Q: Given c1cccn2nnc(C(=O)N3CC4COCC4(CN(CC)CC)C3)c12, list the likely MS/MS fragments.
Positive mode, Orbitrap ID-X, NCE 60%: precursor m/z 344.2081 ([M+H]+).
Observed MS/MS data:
major, over 30%: m/z 86.096
moderate, 5 to 30%: m/z 110.060 / 58.065 / 120.044 / 175.097
minor, up to 5%: m/z 94.065 / 92.049 / 65.038 / 154.050
